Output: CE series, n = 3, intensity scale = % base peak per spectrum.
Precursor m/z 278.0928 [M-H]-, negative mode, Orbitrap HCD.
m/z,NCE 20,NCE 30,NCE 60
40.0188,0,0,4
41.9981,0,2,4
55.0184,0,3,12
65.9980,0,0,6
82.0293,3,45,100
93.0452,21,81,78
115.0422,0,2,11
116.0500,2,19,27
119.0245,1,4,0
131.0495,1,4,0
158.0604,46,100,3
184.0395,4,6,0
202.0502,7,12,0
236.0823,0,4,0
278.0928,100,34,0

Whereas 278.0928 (C16H12N3O2-) is the most intense fragment under gentle conditions, 82.0293 (C4H4NO-) prevails under harsh ones.
FORMULA	C16H13N3O2
SMILES	Cc1onc(-c2ccccc2)c1C(=O)Nc1ccncc1
NAME	5-methyl-3-phenyl-N-(pyridin-4-yl)-1,2-oxazole-4-carboxamide
